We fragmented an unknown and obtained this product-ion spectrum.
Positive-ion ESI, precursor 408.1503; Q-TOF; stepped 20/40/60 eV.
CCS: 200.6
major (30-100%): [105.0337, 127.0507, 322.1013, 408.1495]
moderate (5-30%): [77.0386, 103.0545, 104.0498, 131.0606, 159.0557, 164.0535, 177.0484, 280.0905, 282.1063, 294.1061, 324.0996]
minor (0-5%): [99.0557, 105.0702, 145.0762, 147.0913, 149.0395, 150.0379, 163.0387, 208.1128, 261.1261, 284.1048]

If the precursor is [M+H]+, then M = 408.1503 - 1.0073 = 407.1430 Da.
Even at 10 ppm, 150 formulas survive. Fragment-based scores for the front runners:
C19H26N3O3PS -0.6 ppm, 72%
C18H22FN5O3S +0.7 ppm, 73%
C16H24F2N3O5P +2.1 ppm, 69%
C21H21N5O2S +3.5 ppm, 95%
C21H21N5O2S was retained as the molecular formula: +3.5 ppm, RDBE 14, best fragment agreement.
Main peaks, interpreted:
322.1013 C18H16N3OS+, loss of C3H6N2O
294.1061 C17H16N3S+, loss of C4H6N2O2
282.1063 C16H16N3S+, loss of C5H6N2O2
127.0507 C5H7N2O2+, loss of C16H15N3S
103.0545 C8H7+, loss of C13H15N5O2S
Candidate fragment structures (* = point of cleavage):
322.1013 *C(=O)CSc1nnc(-c2ccccc2)n1-c1ccc(C)c(C)c1
294.1061 *CSc1nnc(-c2ccccc2)n1-c1ccc(C)c(C)c1
282.1063 *Sc1nnc(-c2ccccc2)n1-c1ccc(C)c(C)c1
127.0507 *CC(=O)N1CCNC1=O
Identified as c1(C)ccc(-n2c(SCC(=O)N3CCNC3=O)nnc2-c2ccccc2)cc1C (molecular formula C21H21N5O2S).
